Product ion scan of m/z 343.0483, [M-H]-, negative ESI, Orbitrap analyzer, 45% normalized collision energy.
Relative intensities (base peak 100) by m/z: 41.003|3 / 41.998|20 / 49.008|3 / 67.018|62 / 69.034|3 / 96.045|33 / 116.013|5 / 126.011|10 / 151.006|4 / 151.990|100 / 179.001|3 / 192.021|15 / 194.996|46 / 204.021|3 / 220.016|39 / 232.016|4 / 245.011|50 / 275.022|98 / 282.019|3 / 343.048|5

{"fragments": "275.022 C13H8ClN2O3-, 151.990 C7H3ClNO-, 67.018 C4H3O-", "diagnostic_ions": "41.998 = cyanate", "formula": "C17H13ClN2O4", "rdbe": "12", "smiles": "O=C(Nc1ccc(Cl)cc1C(=O)NCc1ccco1)c1ccco1", "name": "N-(4-chloro-2-{[(2-furylmethyl)amino]carbonyl}phenyl)-2-furamide"}
